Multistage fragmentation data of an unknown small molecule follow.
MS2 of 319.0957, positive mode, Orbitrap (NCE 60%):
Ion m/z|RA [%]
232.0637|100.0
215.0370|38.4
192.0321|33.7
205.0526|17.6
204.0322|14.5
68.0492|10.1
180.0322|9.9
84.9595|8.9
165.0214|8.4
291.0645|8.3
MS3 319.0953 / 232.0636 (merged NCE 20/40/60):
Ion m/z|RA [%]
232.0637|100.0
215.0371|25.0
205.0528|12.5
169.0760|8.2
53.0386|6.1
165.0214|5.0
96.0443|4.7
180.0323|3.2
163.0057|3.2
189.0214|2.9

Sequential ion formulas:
C15H16ClN4O2+, minus C3H5NO2 gives C12H11ClN3+
adduct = [M+H]+
formula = C15H15ClN4O2
smiles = O=C1OCCN1C1CCN(c2ncnc3ccc(Cl)cc23)C1
